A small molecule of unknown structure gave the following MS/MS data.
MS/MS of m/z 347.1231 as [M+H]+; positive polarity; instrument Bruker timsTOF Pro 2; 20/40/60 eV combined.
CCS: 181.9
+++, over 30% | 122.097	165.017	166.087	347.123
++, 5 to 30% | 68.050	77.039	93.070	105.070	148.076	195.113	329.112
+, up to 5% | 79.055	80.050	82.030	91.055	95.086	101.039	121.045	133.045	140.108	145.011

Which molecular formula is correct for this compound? C18H19FN2O2S. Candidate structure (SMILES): O=C(NCc1cc2cc(F)ccc2s1)N1CC2CC3CC2C1C3O.
